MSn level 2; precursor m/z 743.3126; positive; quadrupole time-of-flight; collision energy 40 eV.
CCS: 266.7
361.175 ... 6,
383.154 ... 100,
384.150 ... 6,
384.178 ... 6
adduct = [2M+Na]+
formula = C18H24N4O2S
